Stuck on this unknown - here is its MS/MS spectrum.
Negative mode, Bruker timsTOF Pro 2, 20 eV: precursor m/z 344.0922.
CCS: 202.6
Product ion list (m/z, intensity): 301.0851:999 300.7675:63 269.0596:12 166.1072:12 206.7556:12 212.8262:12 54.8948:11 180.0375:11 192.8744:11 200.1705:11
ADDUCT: [M-H]-
NEUTRAL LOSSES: CHNO (isocyanic acid) to 301.0851
FORMULA: C16H16ClN5O2
SMILES: NC(=O)c1nccnc1C(=O)NC1CCN(c2ccc(Cl)cc2)C1
NAME: N2-[1-(4-chlorophenyl)pyrrolidin-3-yl]pyrazine-2,3-dicarboxamide
